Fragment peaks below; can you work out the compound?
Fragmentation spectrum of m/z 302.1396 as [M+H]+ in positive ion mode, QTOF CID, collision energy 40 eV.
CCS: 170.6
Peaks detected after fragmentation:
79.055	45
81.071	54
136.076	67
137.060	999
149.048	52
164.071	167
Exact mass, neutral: 301.1314
Precursor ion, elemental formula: C17H20NO4+
Which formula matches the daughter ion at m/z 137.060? C8H9O2+
Mass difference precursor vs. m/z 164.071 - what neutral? C8H10O2
Q: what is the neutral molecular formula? C17H19NO4
rdbe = 9
Q: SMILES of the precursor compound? C1CN(C(=O)c2cc(C)c(CC)o2)c2cc(OC)ccc2O1
